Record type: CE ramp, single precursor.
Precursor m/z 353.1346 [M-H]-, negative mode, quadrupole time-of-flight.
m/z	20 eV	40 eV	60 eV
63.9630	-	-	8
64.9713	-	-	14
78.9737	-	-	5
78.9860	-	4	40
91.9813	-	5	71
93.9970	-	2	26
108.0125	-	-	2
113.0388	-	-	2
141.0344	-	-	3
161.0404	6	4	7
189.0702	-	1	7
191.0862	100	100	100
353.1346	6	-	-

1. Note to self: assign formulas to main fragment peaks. 191.0862 C7H15N2O2S-, 93.9970 CH4NO2S-, 91.9813 CH2NO2S-, 78.9860 CH3O2S-, 64.9713 HO2S-
2. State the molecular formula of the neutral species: C17H23FN2O3S
3. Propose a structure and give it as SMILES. CS(=O)(=O)NCC1CCCCN1C(=O)CC=Cc1ccc(F)cc1
